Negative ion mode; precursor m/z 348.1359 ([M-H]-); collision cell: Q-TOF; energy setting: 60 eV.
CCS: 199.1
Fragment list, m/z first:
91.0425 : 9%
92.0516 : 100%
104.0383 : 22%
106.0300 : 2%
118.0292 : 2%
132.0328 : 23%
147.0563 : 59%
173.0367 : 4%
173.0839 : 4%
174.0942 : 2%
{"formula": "C20H19N3O3", "smiles": "Cc1nc2cc(NC(=O)c3ccc(NC(=O)C4CC4C)cc3)ccc2o1", "name": "N-(2-methyl-1,3-benzoxazol-5-yl)-4-(2-methylcyclopropaneamido)benzamide"}
